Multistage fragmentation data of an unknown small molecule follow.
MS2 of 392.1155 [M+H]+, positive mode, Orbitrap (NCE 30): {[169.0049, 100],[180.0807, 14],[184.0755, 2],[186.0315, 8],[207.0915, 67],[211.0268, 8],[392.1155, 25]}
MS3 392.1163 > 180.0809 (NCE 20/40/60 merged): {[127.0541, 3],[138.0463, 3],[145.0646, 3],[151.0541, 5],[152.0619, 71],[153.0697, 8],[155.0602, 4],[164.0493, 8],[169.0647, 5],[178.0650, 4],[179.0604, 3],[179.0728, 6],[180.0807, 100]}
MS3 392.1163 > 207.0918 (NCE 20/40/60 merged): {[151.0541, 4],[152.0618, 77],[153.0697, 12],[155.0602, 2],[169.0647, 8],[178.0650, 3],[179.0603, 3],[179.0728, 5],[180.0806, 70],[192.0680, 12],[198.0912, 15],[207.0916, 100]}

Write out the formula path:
C22H19ClN3O2+ -(C9H9ClN2O2)-> C13H10N+
C22H19ClN3O2+ -(C8H8ClNO2)-> C14H11N2+
- State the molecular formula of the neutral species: C22H18ClN3O2
- Identify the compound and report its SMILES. COc1ccc(Cl)cc1C(=O)NN=Cc1ccc2c(c1)c1ccccc1n2C
